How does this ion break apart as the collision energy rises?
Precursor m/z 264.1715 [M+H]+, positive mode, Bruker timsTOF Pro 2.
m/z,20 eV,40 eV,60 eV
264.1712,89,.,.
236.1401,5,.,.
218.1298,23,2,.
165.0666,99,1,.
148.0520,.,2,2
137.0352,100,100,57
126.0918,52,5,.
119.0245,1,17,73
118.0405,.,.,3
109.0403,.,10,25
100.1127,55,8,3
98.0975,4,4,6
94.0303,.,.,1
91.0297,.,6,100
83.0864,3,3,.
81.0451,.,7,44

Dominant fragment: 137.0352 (C6H5N2O2+) at low energy, 91.0297 (C5H3N2+) at high energy.
{"fragments": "218.1298 C12H16N3O+; 165.0666 C8H9N2O2+; 137.0352 C6H5N2O2+; 126.0918 C7H12NO+; 119.0245 C6H3N2O+; 109.0403 C5H5N2O+; 100.1127 C6H14N+; 91.0297 C5H3N2+", "formula": "C14H21N3O2", "name": "N-(2-ethoxypyridin-3-yl)azepane-1-carboxamide", "smiles": "CCOc1ncccc1NC(=O)N1CCCCCC1"}
